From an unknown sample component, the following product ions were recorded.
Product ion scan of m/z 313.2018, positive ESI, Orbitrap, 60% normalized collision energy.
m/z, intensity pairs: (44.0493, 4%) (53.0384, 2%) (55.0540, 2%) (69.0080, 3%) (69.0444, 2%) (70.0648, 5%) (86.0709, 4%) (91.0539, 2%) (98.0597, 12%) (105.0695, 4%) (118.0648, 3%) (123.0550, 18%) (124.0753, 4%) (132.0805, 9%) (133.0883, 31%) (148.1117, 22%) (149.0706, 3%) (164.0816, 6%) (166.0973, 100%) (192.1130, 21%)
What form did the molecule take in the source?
[M+H]+
What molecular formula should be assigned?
C18H24N4O
What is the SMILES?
Cc1c(C)[nH]c(N2CCN(c3cc(C)ccc3C)CC2)nc1=O
